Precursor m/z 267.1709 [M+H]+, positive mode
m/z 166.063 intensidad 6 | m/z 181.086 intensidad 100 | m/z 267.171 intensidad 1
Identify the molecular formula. C14H22N2O3
What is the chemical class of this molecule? Phenylmethylamines
Resolved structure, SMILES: COc1ccc(CN2CCNCC2)c(OC)c1OC
Record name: Trimetazidine
Instrument: Orbitrap ID-X
Energy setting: 20% (normalized)
